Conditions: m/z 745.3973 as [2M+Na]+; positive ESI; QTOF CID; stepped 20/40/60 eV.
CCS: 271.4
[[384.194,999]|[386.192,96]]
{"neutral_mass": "361.2035", "formula": "C16H31N3O4S"}
